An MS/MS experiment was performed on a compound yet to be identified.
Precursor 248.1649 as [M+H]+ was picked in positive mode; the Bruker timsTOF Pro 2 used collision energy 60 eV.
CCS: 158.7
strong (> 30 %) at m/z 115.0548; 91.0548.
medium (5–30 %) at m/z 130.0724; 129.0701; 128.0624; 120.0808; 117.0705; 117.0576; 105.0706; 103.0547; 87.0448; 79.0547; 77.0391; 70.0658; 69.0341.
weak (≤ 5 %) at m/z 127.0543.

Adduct [M+H]+ -> M = 248.1649 - 1.0073 = 247.1576 Da
Mass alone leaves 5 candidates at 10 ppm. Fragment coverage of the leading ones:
C8H21N7S -1.2 ppm, 4%
C15H21NO2 +1.6 ppm, 94%
C12H22FNO3 -3.0 ppm, 8%
C10H22ClN5 +5.1 ppm, 2%
C8H18FN7O +7.8 ppm, 45%
The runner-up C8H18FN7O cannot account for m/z 87.0448, which C15H21NO2 explains as C4H7O2+.
Note: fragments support C15H21NO2 best. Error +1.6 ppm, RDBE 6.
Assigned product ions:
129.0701 C10H9+, loss of C5H13NO2
128.0624 C10H8+, loss of C5H14NO2
115.0548 C9H7+, loss of C6H15NO2
105.0706 C8H9+, loss of C7H13NO2
103.0547 C8H7+, loss of C7H15NO2
91.0548 C7H7+, loss of C8H15NO2; benzyl/tropylium
77.0391 C6H5+, loss of C9H17NO2; phenyl
Bond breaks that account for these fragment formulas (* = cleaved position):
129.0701 *C(C)CC(*)c1ccccc1
115.0548 *CC(C*)c1ccccc1
91.0548 *C(*)c1ccccc1
77.0391 *c1ccccc1
Here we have 4-(2-methyl-4-phenylpyrrolidin-1-yl)butanoic acid, C15H21NO2, whose SMILES is CC1CC(c2ccccc2)CN1CCCC(=O)O.
